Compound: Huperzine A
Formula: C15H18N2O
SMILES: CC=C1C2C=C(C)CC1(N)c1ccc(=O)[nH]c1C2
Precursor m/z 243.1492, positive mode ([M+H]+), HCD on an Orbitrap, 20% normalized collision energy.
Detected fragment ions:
mass/charge	relative abundance [%]	Annotation
184.0757	4	C12H10NO+
197.0835	5	C13H11NO+
198.0914	6	C13H12NO+
211.0992	3	C14H13NO+
226.1227	100	C15H16NO+
243.1493	10	C15H19N2O+
